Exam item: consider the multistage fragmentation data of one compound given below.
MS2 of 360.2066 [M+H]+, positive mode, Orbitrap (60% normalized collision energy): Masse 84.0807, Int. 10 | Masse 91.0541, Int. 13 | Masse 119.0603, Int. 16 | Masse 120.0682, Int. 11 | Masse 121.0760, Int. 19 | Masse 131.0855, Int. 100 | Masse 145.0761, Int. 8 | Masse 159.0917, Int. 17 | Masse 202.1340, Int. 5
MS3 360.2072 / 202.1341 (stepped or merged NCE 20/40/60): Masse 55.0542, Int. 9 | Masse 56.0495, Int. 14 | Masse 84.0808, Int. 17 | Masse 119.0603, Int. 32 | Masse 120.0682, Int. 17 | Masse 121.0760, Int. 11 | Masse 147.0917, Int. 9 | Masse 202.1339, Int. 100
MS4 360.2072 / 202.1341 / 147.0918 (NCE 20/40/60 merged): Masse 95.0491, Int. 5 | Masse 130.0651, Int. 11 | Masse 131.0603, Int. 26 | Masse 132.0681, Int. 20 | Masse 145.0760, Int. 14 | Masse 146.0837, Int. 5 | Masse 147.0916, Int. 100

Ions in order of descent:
C23H26N3O+, minus C11H10O gives C12H16N3+, minus C3H5N gives C9H11N2+
{"formula": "C23H25N3O", "smiles": "O=C(C1CCCc2ccccc21)N1CCC(c2c[nH]c3ncccc23)CC1", "name": "4-{1H-pyrrolo[2,3-b]pyridin-3-yl}-1-(1,2,3,4-tetrahydronaphthalene-1-carbonyl)piperidine"}
